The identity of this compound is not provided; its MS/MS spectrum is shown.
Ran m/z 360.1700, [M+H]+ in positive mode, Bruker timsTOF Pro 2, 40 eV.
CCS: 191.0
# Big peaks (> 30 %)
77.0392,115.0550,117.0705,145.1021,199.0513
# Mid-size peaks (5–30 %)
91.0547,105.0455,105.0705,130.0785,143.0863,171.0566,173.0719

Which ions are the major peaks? 199.0513 C11H7N2O2+, 145.1021 C11H13+, 130.0785 C10H10+, 117.0705 C9H9+, 115.0550 C9H7+, 105.0705 C8H9+, 91.0547 C7H7+, 77.0392 C6H5+
Which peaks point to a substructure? 91.0547 = benzyl/tropylium; 77.0392 = phenyl
State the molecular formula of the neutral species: C22H21N3O2
Annotation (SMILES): CCC1Cc2ccccc2CN1C(=O)c1ccc(=O)n(-c2ccccc2)n1
